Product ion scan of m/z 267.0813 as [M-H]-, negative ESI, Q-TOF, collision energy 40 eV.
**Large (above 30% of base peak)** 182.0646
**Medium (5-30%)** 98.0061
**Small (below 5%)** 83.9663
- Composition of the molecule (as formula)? C12H16N2O3S
- Assigned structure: Cc1nscc1C(=O)N1CCC(C)(C(=O)O)CC1
